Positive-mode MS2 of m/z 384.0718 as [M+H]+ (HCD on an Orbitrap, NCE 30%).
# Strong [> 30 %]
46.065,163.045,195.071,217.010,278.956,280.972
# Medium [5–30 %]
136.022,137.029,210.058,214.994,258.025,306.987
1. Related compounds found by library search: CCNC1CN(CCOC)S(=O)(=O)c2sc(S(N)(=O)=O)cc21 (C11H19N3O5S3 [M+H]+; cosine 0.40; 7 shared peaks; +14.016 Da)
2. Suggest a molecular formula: C12H21N3O5S3
3. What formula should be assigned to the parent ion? C12H22N3O5S3+
4. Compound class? Thienothiazines
5. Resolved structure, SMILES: CCNC1CN(CCCOC)S(=O)(=O)c2sc(S(N)(=O)=O)cc21
6. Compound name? Brinzolamide
